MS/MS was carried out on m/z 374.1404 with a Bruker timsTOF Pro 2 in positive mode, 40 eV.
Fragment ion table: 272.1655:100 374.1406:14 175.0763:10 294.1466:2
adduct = [M+Na]+
formula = C18H25NO4S
smiles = CC1(C)COc2c(C(=O)N3CCCCC3CS(C)(=O)=O)cccc21
name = 1-(3,3-dimethyl-2,3-dihydro-1-benzofuran-7-carbonyl)-2-(methanesulfonylmethyl)piperidine
